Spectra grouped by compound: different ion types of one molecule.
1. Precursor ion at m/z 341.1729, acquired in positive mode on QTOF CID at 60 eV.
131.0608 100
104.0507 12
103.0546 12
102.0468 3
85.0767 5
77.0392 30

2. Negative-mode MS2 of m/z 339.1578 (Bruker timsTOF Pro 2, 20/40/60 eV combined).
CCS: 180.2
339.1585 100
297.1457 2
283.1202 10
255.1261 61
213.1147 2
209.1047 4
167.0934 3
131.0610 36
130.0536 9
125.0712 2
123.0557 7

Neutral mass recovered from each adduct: 340.1656 from 341.1729 as [M+H]+; 340.1651 from 339.1578 as [M-H]-.
Formula	C17H20N6O2
Fragments	from the [M-H]- precursor, 255.1261 C14H15N4O-; 209.1047 C9H13N4O2-; 131.0610 C8H7N2-; 130.0536 C8H6N2-; 123.0557 C6H7N2O-
Smiles	CC(=O)NC1(c2nc(C)no2)CCN(Cc2ccc3cn[nH]c3c2)C1
